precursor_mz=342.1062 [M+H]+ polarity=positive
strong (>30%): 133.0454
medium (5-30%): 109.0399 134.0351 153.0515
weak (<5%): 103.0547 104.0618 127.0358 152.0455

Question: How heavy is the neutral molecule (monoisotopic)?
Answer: 341.0987
Question: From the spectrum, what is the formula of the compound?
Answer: C15H14F3N3O3
Question: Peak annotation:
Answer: 153.0515 C9H7F2+, 134.0351 C6H4N3O+, 109.0399 C5H5N2O+
Question: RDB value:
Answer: 9
Question: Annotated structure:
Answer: CC(NC(=O)c1c(C(=O)O)cnn1C)c1ccccc1C(F)(F)F
Question: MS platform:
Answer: Bruker timsTOF Pro 2
Question: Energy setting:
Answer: 60 eV
Question: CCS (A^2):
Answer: 169.0
